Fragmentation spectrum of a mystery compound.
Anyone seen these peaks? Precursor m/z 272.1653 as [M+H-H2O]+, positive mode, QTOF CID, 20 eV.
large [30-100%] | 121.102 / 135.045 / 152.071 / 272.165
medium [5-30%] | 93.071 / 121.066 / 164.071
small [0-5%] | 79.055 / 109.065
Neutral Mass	289.1678
Fragments	152.071 C8H10NO2+; 135.045 C8H7O2+; 121.102 C9H13+
Formula	C17H23NO3
Rdbe	7
Smiles	COc1cccc(C(=O)NCCC2(O)CC3CCC2C3)c1
